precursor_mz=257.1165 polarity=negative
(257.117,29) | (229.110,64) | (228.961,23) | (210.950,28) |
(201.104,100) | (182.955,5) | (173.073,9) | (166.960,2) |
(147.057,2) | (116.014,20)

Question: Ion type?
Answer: [M-H]-
Question: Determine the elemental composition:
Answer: C12H14N6O
Question: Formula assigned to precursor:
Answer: C12H13N6O-
Question: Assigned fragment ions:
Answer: 173.073 C10H9N2O-, 116.014 C7H2NO-
Question: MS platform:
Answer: Orbitrap ID-X
Question: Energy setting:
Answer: 20% (normalized)
